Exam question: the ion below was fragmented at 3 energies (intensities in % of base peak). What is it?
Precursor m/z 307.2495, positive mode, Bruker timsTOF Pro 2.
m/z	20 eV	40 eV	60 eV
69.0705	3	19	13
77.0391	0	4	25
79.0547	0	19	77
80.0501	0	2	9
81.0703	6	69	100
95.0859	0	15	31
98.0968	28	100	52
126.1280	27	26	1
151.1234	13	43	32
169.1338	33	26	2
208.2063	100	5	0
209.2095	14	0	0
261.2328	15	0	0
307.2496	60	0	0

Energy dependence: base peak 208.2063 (C14H26N+) at low CE -> 81.0703 (C6H9+) at high CE.
Question: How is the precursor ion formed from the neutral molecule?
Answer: [M+H]+
Question: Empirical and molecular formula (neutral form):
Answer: C17H30N4O
Question: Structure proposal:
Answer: CC(C)=CCCC(C)NC1CCCCC1n1cc(CO)nn1
